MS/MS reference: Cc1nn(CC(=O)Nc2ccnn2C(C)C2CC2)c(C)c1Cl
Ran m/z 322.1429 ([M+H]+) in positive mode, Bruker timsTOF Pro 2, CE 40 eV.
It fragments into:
    69.070,0.064 "C5H9+"
    84.056,0.067 "C3H6N3+"
    94.041,0.054 "C4H4N3+"
    96.056,0.168 "C4H6N3+"
    107.061,0.032 "C6H7N2+"
    108.059,0.035
    116.027,0.033
    124.051,0.096 "C5H6N3O+"
    131.037,0.093 "C5H8ClN2+"
    143.038,1.000 "C6H8ClN2+"
    171.033,0.053 "C7H8ClN2O+"
Ion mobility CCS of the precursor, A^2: 173.9
